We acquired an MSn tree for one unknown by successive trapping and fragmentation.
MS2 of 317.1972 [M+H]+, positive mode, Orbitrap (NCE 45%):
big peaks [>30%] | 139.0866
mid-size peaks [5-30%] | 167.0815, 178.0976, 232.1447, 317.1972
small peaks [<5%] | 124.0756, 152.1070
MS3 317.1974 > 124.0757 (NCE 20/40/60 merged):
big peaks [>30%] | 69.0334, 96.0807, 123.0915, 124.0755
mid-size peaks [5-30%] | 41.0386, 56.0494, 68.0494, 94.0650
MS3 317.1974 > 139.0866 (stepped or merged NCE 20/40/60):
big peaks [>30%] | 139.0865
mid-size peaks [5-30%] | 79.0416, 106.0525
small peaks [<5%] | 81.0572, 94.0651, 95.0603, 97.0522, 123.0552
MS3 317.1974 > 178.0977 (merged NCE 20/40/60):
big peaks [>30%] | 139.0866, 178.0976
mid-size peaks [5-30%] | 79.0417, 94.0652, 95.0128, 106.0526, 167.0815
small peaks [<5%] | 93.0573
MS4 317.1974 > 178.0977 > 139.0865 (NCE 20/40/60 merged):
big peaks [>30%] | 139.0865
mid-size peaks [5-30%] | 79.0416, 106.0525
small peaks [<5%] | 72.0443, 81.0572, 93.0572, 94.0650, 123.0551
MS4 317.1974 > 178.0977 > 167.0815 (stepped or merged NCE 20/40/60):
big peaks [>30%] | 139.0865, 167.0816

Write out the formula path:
C17H25N4O2+ -(C10H15N3O)-> C7H10NO+
C17H25N4O2+ -(C10H14N2O)-> C7H11N2O+
C17H25N4O2+ -(C8H13NO)-> C9H12N3O+ -(C2HN)-> C7H11N2O+
Q: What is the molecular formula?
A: C17H24N4O2
Q: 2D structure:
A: CN(C)c1ccnc(C(=O)N2CCC(N3CCCC3=O)CC2)c1
